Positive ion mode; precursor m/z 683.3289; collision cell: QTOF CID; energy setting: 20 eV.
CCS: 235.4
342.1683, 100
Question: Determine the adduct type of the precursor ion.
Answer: [2M+H]+
Question: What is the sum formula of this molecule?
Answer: C16H19N7O2
